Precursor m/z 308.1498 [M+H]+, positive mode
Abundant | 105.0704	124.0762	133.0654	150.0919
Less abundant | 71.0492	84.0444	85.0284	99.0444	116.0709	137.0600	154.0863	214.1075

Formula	C16H21NO5
Precursor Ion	C16H22NO5+
Smiles	COC(=O)C(C)(COc1ccccc1)NC(=O)C1CCOC1
Name	methyl 2-methyl-2-[(oxolan-3-yl)formamido]-3-phenoxypropanoate
Instrument	Bruker timsTOF Pro 2
Collision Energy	40 eV
Ccs	169.0
